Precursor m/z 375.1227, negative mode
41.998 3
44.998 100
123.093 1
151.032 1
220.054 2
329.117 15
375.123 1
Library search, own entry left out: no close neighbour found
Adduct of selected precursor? [M+HCOO]-
Formulas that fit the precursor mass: C13H24ClFO6 (-0.1 ppm), C12H24FO7P (+0.4 ppm), C17H19ClN4O (-0.7 ppm), C12H19ClF4N4 (+3.2 ppm), C20H17F3O (+4.1 ppm); 31 CHNOPSFCl formulas within 5 ppm
What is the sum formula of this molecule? C17H19ClN4O
Which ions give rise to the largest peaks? 329.117 C17H18ClN4O-
Please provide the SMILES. Cn1nnc2c1CCC(NC(=O)C1CC1c1ccc(Cl)cc1)C2
Which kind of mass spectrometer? Orbitrap ID-X, MSn scans merged into one pseudo-MS2
CE: stepped or merged NCE 15/20/40/60
